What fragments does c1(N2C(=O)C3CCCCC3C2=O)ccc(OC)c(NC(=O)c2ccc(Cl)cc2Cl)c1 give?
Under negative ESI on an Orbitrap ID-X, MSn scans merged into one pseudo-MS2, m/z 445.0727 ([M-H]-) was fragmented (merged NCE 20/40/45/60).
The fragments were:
144.9609	23	C6H3Cl2-
148.0279	17
175.0150	29
255.0774	21	C14H11N2O3-
256.0845	23	C14H12N2O3-
285.0887	18	C15H13N2O4-
299.1030	43	C16H15N2O4-
445.0716	100	C22H19Cl2N2O4-
